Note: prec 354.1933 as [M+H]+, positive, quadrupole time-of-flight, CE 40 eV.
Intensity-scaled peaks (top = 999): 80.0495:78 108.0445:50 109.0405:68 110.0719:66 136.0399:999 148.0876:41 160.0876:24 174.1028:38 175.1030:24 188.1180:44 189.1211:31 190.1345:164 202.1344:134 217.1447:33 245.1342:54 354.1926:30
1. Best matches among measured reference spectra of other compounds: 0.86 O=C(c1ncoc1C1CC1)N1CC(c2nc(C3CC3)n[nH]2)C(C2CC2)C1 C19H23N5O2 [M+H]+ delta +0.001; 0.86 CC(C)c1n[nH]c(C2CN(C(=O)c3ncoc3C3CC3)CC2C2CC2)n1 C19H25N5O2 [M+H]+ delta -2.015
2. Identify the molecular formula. C19H23N5O2
3. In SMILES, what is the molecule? O=C(c1coc(C2CC2)n1)N1CC(c2nc(C3CC3)n[nH]2)C(C2CC2)C1
